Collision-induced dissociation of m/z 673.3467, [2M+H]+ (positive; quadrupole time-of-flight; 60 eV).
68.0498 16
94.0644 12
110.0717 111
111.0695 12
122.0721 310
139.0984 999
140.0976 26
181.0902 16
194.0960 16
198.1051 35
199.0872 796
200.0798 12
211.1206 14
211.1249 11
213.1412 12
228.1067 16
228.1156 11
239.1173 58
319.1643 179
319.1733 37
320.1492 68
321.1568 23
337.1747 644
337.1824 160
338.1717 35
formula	C18H20N6O
fragments	337.1747 C18H21N6O+; 320.1492 C18H18N5O+; 199.0872 C12H11N2O+; 139.0984 C6H11N4+; 122.0721 C6H8N3+; 110.0717 C5H8N3+
smiles	Cc1ccc(-c2cc(C(=O)NCc3nncn3C3CC3)n[nH]2)c(C)c1
